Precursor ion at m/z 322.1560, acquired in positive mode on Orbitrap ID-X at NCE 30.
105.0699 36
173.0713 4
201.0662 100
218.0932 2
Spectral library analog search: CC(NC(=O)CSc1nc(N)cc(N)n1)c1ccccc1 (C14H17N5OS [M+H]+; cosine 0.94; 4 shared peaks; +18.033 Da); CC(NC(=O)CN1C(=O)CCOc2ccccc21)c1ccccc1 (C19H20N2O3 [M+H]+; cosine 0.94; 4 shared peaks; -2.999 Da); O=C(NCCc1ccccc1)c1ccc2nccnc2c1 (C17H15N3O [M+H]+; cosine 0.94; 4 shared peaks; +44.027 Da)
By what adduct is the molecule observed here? [M+H]+
Candidate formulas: C12H19N9S (+1.0 ppm), C11H21ClFN7O (+2.2 ppm), C19H19N3O2 (+3.1 ppm), C11H20F5N3O2 (+3.6 ppm), C11H24ClN7S (-4.7 ppm); 18 CHNOPSFCl formulas within 5 ppm
Determine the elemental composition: C19H19N3O2
Fragmentation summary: 201.0662 C11H9N2O2+, 173.0713 C10H9N2O+, 105.0699 C8H9+
Which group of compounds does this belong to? Organoheterocyclic compounds > Diazanaphthalenes > Benzodiazines
Output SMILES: CC(NC(=O)CCc1nc2ccccc2c(=O)[nH]1)c1ccccc1
